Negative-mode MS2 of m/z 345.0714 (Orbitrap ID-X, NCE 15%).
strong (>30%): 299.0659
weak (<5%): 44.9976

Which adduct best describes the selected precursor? [M+HCOO]-. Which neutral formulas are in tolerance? C16H13FN2OS (-0.2 ppm), C9H17ClN2O7 (+2.6 ppm), C12H16ClF3O3 (-2.7 ppm), C15H12N2O5 (-4.7 ppm); 27 CHNOPSFCl formulas within 5 ppm. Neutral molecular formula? C16H13FN2OS. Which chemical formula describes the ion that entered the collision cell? C17H14FN2O3S-. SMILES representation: Cc1nc2ccc(NC(=O)Cc3ccc(F)cc3)cc2s1.
